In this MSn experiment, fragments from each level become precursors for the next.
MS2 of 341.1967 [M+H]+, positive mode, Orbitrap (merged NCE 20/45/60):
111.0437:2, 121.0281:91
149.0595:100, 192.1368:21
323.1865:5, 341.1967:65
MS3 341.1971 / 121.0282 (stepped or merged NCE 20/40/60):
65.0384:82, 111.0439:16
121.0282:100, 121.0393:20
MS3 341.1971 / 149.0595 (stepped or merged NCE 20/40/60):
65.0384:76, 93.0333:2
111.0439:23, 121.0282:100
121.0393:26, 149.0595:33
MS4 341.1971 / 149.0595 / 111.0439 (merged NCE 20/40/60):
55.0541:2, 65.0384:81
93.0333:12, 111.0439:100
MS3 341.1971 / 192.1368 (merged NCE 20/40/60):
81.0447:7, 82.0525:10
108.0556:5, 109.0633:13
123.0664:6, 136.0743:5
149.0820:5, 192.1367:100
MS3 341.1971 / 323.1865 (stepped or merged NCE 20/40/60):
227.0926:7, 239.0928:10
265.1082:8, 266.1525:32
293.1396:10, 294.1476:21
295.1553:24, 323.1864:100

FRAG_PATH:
C19H25N4O2+, minus C12H20N4 gives C7H5O2+
C19H25N4O2+, minus C10H16N4 gives C9H9O2+, minus C3H2 gives C6H7O2+
C19H25N4O2+, minus C9H9O2 gives C10H16N4+
C19H25N4O2+, minus H2O gives C19H23N4O+
{"formula": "C19H24N4O2", "smiles": "CCOc1ccc(C(=O)NCc2ccnc(N3CCCCC3)n2)cc1"}
